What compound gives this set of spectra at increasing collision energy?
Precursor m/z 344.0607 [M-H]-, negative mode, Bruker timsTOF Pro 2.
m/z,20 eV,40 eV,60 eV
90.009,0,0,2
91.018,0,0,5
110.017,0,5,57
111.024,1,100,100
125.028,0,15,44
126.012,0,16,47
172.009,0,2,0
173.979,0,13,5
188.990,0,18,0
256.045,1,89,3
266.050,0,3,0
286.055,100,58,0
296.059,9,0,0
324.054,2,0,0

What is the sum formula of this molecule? C14H16FNO6S. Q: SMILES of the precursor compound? c1cc(OCC(=O)O)c(F)cc1S(=O)(=O)NCC1=CCCOC1.
